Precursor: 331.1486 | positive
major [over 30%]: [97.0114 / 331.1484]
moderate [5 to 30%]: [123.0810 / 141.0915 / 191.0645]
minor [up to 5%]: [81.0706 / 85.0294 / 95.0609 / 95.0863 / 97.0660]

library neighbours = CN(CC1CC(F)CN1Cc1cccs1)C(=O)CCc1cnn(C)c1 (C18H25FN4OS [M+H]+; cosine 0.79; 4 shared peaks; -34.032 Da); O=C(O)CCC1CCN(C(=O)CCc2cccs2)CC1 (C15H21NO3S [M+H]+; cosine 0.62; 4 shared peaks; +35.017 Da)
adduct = [M+H]+
candidate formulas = C12H28Cl2N4S (+0.5 ppm), C18H22N2O2S (+3.4 ppm), C11H22F3N4O2P (-5.8 ppm), C20H23ClO2 (+8.1 ppm); 57 CHNOPSFCl formulas within 10 ppm
formula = C18H22N2O2S
fragments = 191.0645 C10H11N2S+; 141.0915 C8H13O2+; 97.0114 C5H5S+
smiles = C1(CCC(=O)N(Cc2ccsc2)c2cccnc2)CCCCO1
instrument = Bruker timsTOF Pro 2
collision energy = stepped 20/40/60 eV
ccs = 182.3
